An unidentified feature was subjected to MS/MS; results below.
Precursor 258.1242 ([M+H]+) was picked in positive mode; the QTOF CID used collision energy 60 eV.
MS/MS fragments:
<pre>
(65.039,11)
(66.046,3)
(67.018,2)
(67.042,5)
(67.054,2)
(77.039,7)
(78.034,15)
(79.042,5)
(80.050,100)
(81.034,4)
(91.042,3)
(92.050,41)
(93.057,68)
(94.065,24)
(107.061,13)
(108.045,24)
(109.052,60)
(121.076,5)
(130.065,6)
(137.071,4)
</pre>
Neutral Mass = 257.1164
Formula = C14H15N3O2
Smiles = c1(C(=O)N(C)Cc2cccnc2)ccn(C)c(=O)c1
